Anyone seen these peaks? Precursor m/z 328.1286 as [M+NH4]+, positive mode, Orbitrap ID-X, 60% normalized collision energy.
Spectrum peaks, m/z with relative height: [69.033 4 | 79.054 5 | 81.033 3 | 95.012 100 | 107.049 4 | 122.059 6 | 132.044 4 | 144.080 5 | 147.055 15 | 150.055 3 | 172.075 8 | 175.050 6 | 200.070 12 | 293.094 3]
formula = C17H14N2O4
groups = amide; benzene ring; furan
smiles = Cc1ccc(NC(=O)c2ccco2)cc1NC(=O)c1ccco1
